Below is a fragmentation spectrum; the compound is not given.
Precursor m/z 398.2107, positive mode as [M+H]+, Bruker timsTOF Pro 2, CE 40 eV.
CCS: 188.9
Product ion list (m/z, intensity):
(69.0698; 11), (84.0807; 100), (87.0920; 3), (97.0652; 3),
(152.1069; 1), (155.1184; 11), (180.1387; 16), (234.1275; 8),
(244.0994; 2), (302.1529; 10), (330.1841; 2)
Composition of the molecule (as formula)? C19H31N3O4S. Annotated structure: C1CC1C(=O)N1CCN(S(=O)(=O)C2CCCN(C(=O)C3CCCC3)C2)CC1.
